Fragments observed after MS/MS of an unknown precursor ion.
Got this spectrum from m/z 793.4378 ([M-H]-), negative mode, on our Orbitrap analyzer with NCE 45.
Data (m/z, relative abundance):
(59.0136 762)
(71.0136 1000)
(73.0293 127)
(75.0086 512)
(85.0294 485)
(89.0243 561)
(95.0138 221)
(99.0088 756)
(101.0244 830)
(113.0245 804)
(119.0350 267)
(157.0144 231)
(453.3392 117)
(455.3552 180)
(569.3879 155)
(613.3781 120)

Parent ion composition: C42H65O14-. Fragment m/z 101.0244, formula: C4H5O3-. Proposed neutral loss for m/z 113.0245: C37H60O11. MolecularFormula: C42H66O14. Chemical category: Lipids and lipid-like molecules > Prenol lipids. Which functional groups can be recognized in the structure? carboxylic acid, alcohol, glycoside. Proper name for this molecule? Zingibroside R1. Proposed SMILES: C1(OC2CCC3(C)C(CCC4(C)C3CC=C3C5CC(C)(C)CCC5(C(=O)O)CCC34C)C2(C)C)OC(C(=O)O)C(O)C(O)C1OC1OC(CO)C(O)C(O)C1O. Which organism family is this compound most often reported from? Araliaceae.
